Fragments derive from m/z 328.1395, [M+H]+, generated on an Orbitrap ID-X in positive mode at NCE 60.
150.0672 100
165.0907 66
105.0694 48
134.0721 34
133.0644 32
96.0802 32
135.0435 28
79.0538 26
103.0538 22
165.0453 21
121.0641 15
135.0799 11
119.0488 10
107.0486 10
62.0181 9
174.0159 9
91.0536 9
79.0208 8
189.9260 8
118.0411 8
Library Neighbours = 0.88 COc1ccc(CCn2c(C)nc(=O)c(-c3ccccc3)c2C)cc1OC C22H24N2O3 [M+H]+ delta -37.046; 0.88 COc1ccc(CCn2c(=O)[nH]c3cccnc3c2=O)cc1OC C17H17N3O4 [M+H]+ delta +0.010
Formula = C16H17N5O3
Fragments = 165.0907 C10H13O2+; 133.0644 C9H9O+; 105.0694 C8H9+
